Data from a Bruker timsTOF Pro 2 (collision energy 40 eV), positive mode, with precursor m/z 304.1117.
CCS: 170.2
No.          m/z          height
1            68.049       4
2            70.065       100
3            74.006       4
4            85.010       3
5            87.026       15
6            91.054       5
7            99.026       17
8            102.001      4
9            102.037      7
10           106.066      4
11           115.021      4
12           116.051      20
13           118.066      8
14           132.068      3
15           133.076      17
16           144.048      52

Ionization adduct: [M+H]+
Possible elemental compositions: C15H17N3O2S (+0.9 ppm), C10H12F3N7O (-3.7 ppm), C12H19Cl2N5 (+8.8 ppm); 45 CHNOPSFCl formulas within 10 ppm
Formula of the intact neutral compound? C15H17N3O2S
Key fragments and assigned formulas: 144.048 C6H10NOS+; 133.076 C8H9N2+; 115.021 C5H7OS+; 102.037 C4H8NS+; 102.001 C3H4NOS+; 91.054 C7H7+; 70.065 C4H8N+; 68.049 C4H6N+
What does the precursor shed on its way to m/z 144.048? C9H8N2O
Structure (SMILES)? C=CCNC(=O)CSCc1nc(-c2ccccc2C)no1
What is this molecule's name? 2-({[3-(2-methylphenyl)-1,2,4-oxadiazol-5-yl]methyl}sulfanyl)-N-(prop-2-en-1-yl)acetamide
